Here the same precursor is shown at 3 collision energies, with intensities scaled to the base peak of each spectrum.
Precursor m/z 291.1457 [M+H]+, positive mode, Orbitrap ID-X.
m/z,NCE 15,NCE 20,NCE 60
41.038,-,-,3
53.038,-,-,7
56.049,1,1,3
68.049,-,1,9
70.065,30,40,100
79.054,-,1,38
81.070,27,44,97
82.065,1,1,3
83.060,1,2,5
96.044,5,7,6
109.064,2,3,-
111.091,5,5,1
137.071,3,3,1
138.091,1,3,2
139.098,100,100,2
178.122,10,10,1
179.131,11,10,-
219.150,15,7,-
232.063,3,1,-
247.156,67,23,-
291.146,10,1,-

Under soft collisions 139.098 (C6H11N4+) leads; under hard collisions 70.065 (C4H8N+) leads.
Give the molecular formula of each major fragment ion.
247.156 C13H19N4O+; 179.131 C11H17NO+; 178.122 C11H16NO+; 139.098 C6H11N4+; 81.070 C6H9+; 79.054 C6H7+; 70.065 C4H8N+
Top-ranked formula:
C14H18N4O3
Elucidated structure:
O=C(O)c1cn(C2CCN(C(=O)C3CC=CCC3)C2)nn1
Which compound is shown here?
1-[1-(cyclohex-3-ene-1-carbonyl)pyrrolidin-3-yl]-1H-1,2,3-triazole-4-carboxylic acid
